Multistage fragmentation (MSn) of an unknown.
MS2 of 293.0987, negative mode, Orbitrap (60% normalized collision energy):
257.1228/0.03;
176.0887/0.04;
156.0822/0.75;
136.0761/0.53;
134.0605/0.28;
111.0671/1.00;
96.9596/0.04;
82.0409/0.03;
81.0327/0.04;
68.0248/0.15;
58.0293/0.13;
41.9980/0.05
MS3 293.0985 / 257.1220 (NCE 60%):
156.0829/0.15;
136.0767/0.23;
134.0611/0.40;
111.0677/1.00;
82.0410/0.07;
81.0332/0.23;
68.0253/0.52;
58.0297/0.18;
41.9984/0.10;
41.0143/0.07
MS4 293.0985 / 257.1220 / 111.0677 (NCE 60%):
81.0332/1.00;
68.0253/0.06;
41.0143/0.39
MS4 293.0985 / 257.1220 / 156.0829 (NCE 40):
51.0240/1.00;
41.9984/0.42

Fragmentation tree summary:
C11H16ClF2N4O-, minus ClH gives C11H15F2N4O-, minus C7H8F2O gives C4H7N4-
C11H16ClF2N4O-, minus ClH gives C11H15F2N4O-, minus C3H4FN3 gives C8H11FNO-
1. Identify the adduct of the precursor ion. [M+Cl]-
2. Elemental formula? C11H16F2N4O
3. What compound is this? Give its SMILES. CN(Cc1ncn[nH]1)C(=O)C1CCC(F)(F)CC1
4. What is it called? 4,4-difluoro-N-methyl-N-[(4H-1,2,4-triazol-3-yl)methyl]cyclohexane-1-carboxamide
